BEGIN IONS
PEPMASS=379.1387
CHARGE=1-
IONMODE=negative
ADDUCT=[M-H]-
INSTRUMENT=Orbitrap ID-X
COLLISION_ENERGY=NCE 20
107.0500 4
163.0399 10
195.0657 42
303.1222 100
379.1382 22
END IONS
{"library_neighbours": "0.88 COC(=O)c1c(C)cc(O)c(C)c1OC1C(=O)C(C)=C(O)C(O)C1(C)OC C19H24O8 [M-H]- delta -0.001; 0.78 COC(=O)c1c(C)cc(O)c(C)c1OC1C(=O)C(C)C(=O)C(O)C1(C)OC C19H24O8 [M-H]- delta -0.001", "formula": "C19H24O8", "class": "Benzene and substituted derivatives / Benzoic acids and derivatives", "smiles": "COC(=O)c1c(C)cc(OC2=C(C)C(=O)C(O)C(C)(OC)C2O)c(C)c1O", "name": "methyl 4-(4,6-dihydroxy-5-methoxy-2,5-dimethyl-3-oxocyclohexen-1-yl)oxy-2-hydroxy-3,6-dimethylbenzoate"}
